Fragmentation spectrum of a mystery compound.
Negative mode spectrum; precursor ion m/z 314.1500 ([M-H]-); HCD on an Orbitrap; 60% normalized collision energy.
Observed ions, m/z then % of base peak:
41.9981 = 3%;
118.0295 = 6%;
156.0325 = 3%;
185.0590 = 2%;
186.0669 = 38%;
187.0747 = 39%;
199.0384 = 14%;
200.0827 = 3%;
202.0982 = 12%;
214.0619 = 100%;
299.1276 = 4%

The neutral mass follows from [M-H]- as 314.1500 + 1.0073 = 315.1573 Da.
Formula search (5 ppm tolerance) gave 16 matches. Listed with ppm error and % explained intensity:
C9H25N5O5S -1.2 ppm, 94%
C10H18FN9O2 +1.7 ppm, 81%
C17H21N3O3 -3.2 ppm, 100%
C8H23FN7O3P -3.6 ppm, 89%
With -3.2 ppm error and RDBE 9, C17H21N3O3 fits the fragments better than the alternatives.
Sub-formulas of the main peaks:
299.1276 C16H17N3O3-, loss of a methyl radical (CH3)
214.0619 C11H8N3O2-, loss of C6H12O
202.0982 C11H12N3O-, loss of C6H8O2
187.0747 C10H9N3O-, loss of C7H11O2
186.0669 C10H8N3O-, loss of C7H12O2
Bond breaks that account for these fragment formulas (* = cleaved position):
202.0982 *Nc1cc(-c2cccc(OC)c2)nn1C
Identified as COc1cccc(-c2cc(NC(=O)C3CCOCC3)n(C)n2)c1 (molecular formula C17H21N3O3).
